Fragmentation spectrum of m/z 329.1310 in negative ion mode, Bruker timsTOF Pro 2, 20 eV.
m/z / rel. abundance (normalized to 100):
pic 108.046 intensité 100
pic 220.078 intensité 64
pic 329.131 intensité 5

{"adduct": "[M-H]-", "formula": "C18H19FN2O3", "fragments": "220.078 C12H11FNO2-, 108.046 C6H6NO-", "groups": "amide, phenol, benzene ring, pyridine, piperidine, aryl fluoride", "smiles": "Cc1cnccc1OC1CCN(C(=O)c2c(O)cccc2F)CC1", "name": "3-fluoro-2-{4-[(3-methylpyridin-4-yl)oxy]piperidine-1-carbonyl}phenol"}
